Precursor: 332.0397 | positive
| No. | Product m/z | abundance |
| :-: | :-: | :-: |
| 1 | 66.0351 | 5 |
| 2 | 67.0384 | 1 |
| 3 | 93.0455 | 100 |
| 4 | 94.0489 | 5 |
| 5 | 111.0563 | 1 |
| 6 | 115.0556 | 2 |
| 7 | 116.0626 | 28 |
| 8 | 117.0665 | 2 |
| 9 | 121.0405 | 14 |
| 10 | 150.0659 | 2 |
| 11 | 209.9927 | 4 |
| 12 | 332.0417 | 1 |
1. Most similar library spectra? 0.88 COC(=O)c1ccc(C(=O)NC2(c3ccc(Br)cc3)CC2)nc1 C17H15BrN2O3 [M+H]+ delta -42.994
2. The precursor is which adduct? [M+H]+
3. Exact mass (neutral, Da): 331.0320
4. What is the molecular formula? C15H14BrN3O
5. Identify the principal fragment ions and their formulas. 209.9927 C9H9BrN+; 121.0405 C6H5N2O+; 116.0626 C9H8+; 93.0455 C5H5N2+; 66.0351 C4H4N+
6. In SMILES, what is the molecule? Cc1cnc(C(=O)N2CCc3cc(Br)ccc3C2)cn1
7. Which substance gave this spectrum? 6-bromo-2-(5-methylpyrazine-2-carbonyl)-1,2,3,4-tetrahydroisoquinoline
8. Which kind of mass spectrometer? Bruker timsTOF Pro 2
9. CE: 40 eV
10. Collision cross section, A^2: 168.0
